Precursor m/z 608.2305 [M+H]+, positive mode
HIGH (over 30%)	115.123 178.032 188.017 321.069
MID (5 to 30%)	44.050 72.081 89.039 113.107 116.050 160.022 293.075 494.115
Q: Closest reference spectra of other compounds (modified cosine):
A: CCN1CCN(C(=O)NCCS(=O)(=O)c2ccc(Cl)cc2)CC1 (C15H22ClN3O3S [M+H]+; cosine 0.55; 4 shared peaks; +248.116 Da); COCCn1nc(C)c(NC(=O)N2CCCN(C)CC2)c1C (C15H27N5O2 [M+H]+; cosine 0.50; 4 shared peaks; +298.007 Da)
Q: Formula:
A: C32H32F3N5O2S
Q: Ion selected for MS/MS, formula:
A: C32H33F3N5O2S+
Q: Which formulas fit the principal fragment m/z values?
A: 321.069 C18H13N2O2S+; 188.017 C10H6NOS+; 115.123 C6H15N2+
Q: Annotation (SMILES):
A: CCN1CCN(Cc2ccc(NC(=O)c3ccc(C)c(NC(=O)c4cncc(-c5cccs5)c4)c3)cc2C(F)(F)F)CC1
Q: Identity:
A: ALW-II-41-27
Q: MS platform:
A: Orbitrap ID-X, MSn scans merged into one pseudo-MS2
Q: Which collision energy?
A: NCE 20/30/40/60 merged
